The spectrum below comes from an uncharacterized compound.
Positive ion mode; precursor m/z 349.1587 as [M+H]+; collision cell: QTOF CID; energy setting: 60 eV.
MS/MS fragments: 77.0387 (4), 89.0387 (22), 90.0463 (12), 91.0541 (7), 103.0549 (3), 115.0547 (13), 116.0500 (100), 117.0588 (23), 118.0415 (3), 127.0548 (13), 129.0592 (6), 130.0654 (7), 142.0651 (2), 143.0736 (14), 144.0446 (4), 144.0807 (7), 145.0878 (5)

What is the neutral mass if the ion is [M+H]+? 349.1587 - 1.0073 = 348.1514 Da.
Mass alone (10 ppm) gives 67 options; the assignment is C18H24N2O3S, error +1.9 ppm, RDBE 8.
Fragment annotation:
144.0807 C10H10N+, loss of C8H15NO3S
143.0736 C10H9N+, loss of C8H16NO3S
130.0654 C9H8N+, loss of C9H17NO3S
127.0548 C10H7+, loss of C8H18N2O3S
117.0588 C8H7N+, loss of C10H18NO3S
116.0500 C8H6N+, loss of C10H19NO3S
91.0541 C7H7+, loss of C11H18N2O3S; benzyl/tropylium
90.0463 C7H6+, loss of C11H19N2O3S
89.0387 C7H5+, loss of C11H20N2O3S
Product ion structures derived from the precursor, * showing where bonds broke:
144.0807 *c1ccc(CN(*)C2CC2)cc1
143.0736 *c1ccc(CN(*)C2CC2)cc1
91.0541 *Cc1ccc(*)cc1
90.0463 *Cc1ccc(*)cc1
The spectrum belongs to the C18H24N2O3S compound O=C(NC1CC1)c1ccc(CN(C2CC2)S(=O)(=O)CC2CC2)cc1.
